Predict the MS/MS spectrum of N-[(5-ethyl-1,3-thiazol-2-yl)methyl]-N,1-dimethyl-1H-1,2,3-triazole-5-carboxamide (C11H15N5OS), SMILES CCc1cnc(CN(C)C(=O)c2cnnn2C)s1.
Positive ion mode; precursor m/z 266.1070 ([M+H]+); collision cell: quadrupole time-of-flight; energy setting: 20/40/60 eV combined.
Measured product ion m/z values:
#m/z (Th)	height
65.039	3
82.029	6
97.011	2
99.027	27
114.038	5
126.038	100
141.078	3
157.080	3
167.064	3
238.102	4
266.107	6
CCS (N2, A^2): 161.8
